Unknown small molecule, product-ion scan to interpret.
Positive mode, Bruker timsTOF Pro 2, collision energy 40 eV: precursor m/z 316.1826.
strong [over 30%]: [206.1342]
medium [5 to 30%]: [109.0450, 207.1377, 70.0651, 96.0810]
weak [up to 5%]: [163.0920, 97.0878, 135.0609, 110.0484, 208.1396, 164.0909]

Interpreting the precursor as [M+H]+ gives M = 316.1826 - 1.0073, i.e. 315.1753 Da.
Mass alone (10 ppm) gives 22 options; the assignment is C18H22FN3O, error +2.0 ppm, RDBE 9.
Product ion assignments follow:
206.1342 C13H17FN+, loss of C5H6N2O
163.0920 C11H12F+, loss of C7H11N3O
109.0450 C7H6F+, loss of C11H17N3O; fluorobenzyl
96.0810 C6H10N+, loss of C12H13FN2O
70.0651 C4H8N+, loss of C14H15FN2O
Which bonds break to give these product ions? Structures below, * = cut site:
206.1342 *CN1CCC(Cc2ccc(F)cc2)CC1
109.0450 *Cc1ccc(F)cc1
Result: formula C18H22FN3O, SMILES Fc1ccc(CC2CCN(Cc3nnc(C4CC4)o3)CC2)cc1
